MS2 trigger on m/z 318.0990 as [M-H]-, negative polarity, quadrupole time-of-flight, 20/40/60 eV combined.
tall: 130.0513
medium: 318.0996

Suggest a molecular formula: C16H17NO6. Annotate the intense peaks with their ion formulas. 130.0513 C5H8NO3-. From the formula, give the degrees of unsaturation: 9. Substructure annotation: carboxylic acid, amide, methoxy, benzene ring, morpholine, furan. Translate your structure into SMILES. COc1ccc2c(CC(=O)N3CCOC(C(=O)O)C3)coc2c1.
